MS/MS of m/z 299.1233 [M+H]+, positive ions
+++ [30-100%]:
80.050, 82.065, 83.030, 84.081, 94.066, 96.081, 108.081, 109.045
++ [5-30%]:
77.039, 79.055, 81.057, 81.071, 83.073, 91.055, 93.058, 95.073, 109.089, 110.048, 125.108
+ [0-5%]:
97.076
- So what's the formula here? C14H19FN2O2S
- Diagnostic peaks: 109.045 = fluorobenzyl; 84.081 = tetrahydropyridinium (piperidine type); 77.039 = phenyl
- Functional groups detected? secondary amine; sulfonamide; benzene ring; piperidine; pyrrolidine; aryl fluoride
- SMILES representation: Cc1ccc(F)c(S(=O)(=O)N2CCCC3CNCC32)c1
- Instrument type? Bruker timsTOF Pro 2
- Energy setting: 60 eV
- CCS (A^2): 164.4
